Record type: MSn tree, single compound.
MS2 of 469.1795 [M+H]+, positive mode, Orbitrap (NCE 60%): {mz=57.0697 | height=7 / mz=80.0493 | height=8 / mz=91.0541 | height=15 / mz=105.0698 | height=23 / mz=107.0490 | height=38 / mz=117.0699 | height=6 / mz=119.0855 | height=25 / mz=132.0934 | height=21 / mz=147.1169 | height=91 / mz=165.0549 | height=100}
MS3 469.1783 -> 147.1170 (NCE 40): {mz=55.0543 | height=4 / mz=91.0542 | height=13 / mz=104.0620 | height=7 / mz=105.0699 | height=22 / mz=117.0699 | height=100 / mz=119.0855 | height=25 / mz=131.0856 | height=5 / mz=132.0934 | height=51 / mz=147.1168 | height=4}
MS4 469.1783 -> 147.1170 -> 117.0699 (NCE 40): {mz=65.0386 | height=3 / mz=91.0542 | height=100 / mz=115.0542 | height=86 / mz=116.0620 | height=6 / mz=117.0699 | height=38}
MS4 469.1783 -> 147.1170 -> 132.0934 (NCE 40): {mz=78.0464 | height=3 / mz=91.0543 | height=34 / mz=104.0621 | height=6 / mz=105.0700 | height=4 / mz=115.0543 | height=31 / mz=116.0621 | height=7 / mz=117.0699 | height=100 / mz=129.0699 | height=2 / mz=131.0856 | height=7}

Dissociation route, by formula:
C25H29N2O5S+ -(C14H14N2O5S)-> C11H15+ -(C2H6)-> C9H9+
C25H29N2O5S+ -(C14H14N2O5S)-> C11H15+ -(CH3)-> C10H12+
formula	C25H28N2O5S
smiles	c1(OCC(=O)O)cccc(CN(Cc2ccc(C(C)(C)C)cc2)S(=O)(=O)c2cccnc2)c1
name	Evatanepag
